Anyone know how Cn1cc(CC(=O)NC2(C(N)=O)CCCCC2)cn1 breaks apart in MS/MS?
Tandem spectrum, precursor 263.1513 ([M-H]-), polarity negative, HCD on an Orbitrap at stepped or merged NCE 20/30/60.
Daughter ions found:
over 30% | 141.1030 [C7H13N2O-],263.1512 [C13H19N4O2-]
5 to 30% | 41.9983 [CNO-],121.0403 [C6H5N2O-],245.1401 [C13H17N4O-]
up to 5% | 124.0771 [C7H10NO-],167.0822 [C8H11N2O2-],177.0413 [C7H5N4O2-]
